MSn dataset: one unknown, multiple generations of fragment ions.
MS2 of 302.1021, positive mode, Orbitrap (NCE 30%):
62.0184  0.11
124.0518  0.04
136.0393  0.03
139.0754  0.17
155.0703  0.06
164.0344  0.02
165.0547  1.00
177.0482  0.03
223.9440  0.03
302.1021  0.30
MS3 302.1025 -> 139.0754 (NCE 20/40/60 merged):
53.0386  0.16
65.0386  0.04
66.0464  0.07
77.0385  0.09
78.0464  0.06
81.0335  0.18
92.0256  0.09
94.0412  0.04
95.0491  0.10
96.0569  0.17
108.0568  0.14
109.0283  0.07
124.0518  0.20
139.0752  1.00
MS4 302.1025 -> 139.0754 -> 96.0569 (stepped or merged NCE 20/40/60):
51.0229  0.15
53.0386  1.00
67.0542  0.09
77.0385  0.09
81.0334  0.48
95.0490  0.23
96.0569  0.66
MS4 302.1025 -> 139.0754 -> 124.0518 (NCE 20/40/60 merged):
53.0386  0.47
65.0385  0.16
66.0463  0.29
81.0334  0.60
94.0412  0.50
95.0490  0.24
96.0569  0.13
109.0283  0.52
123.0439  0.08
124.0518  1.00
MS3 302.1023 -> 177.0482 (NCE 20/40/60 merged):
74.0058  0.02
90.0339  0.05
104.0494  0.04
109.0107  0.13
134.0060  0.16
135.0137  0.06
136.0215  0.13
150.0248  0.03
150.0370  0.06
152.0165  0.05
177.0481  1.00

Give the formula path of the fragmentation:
C16H16NO5+ -(C8H5NO3)-> C8H11O2+ -(C2H3O)-> C6H8O+
C16H16NO5+ -(C8H5NO3)-> C8H11O2+ -(CH3)-> C7H8O2+
Selected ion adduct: [M+H]+
MolecularFormula: C16H15NO5
Suggested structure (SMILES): COc1cc(OC)cc(C(=O)Nc2ccc3c(c2)OCO3)c1
